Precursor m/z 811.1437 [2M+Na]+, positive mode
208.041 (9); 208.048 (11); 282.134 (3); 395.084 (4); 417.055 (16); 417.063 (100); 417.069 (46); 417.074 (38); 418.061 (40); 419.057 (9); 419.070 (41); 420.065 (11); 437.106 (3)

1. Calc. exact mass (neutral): 394.0754
2. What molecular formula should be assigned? C18H19ClN2O4S
3. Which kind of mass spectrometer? Bruker timsTOF Pro 2
4. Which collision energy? 40 eV
5. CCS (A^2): 275.9
